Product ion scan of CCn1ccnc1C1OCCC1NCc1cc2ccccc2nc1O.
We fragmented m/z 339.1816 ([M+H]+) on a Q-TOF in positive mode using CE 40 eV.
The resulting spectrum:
n	m/e	RA
1	97.0764	2
2	109.0771	6
3	123.0921	2
4	127.0874	3
5	130.0662	20
6	135.0928	3
7	137.0720	7
8	137.1082	7
9	149.1078	3
10	151.1109	3
11	152.1188	6
12	158.0609	100
13	162.1033	20
14	164.1192	17
15	165.1029	12
16	182.1299	6
17	321.1708	3
